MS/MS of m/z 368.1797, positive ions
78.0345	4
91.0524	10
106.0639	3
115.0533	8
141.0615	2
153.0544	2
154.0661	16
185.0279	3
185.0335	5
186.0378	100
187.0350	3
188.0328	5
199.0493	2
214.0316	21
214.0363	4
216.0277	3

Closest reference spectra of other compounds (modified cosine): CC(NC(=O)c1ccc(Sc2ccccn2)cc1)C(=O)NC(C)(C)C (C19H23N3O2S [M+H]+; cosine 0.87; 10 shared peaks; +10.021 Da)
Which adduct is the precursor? [M+H]+
What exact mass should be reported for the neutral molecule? 367.1718
Elemental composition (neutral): C21H25N3OS
Precursor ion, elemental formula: C21H26N3OS+
Structural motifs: amide, tertiary amine, benzene ring, pyridine, pyrrolidine
Identify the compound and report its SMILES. CCN1CCC2CCC(C1)N2C(=O)c1ccc(Sc2ccccn2)cc1
MS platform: Bruker timsTOF Pro 2
CE: 60 eV
CCS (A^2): 267.1
